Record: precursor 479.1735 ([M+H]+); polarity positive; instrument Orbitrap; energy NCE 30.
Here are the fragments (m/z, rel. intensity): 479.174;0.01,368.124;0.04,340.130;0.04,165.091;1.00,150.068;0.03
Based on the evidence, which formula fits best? C25H23FN4O5. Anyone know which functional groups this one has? amide; methoxy; benzene ring; pyridine; pyrimidine; aryl fluoride. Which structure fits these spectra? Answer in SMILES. c12cccnc1c(=O)n(CCc1ccc(OC)c(OC)c1)c(=O)n2CC(=O)Nc1ccc(F)cc1.
